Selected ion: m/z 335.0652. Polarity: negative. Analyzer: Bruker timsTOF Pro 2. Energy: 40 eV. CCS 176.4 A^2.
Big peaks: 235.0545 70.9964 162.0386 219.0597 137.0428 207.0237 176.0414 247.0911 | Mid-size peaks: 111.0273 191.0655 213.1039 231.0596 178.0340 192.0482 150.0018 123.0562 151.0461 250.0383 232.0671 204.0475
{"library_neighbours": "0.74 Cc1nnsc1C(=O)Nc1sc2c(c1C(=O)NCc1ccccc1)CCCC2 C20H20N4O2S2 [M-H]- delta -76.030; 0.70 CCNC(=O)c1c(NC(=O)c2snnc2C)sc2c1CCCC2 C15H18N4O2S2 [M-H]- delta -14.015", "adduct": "[M-H]-", "candidate_formulas": "C14H16N4O2S2 (+3.0 ppm), C10H22ClO8P (-4.8 ppm), C14H19ClFO4P (+9.3 ppm); 111 CHNOPSFCl formulas within 10 ppm", "formula": "C14H16N4O2S2", "fragments": "235.0545 C11H11N2O2S-; 219.0597 C11H11N2OS-; 207.0237 C9H7N2O2S-; 162.0386 C9H8NS-; 137.0428 C8H9S-", "smiles": "CNC(=O)c1c(NC(=O)c2snnc2C)sc2c1CCCC2"}
